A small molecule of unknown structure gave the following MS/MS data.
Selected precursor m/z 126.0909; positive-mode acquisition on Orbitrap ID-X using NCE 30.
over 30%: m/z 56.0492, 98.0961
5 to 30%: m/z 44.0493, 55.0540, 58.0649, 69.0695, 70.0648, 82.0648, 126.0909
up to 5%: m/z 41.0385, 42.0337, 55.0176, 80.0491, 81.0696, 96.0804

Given [M+H-H2O]+, one obtains M = 126.0909 + 17.0033 = 143.0942 Da.
The 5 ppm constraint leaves C7H13NO2 alone (-3.1 ppm, RDBE 2).
Peak-by-peak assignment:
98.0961 C6H12N+, loss of carbon monoxide (CO)
82.0648 C5H8N+, loss of C2H4O
70.0648 C4H8N+, loss of C3H4O
69.0695 C5H9+, loss of C2H3NO
58.0649 C3H8N+, loss of C4H4O
56.0492 C3H6N+, loss of C4H6O
55.0540 C4H7+, loss of C3H5NO
Fragment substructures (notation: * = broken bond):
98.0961 *C1CCCNC1C
82.0648 *C1CCCNC1*
70.0648 *CCNC(*)C
The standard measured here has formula C7H13NO2 and structure CC1NCCCC1C(=O)O.
Stereo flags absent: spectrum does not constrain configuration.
